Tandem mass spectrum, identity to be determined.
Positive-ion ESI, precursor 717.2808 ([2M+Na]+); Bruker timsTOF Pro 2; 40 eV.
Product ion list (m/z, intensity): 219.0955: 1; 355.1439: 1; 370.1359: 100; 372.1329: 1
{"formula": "C15H20F3N3O3", "smiles": "C(CC)c1nc(C(=O)NC2CCC(C(F)(F)F)N(C(C)=O)C2)co1", "name": "N-[1-acetyl-6-(trifluoromethyl)piperidin-3-yl]-2-propyl-1,3-oxazole-4-carboxamide"}
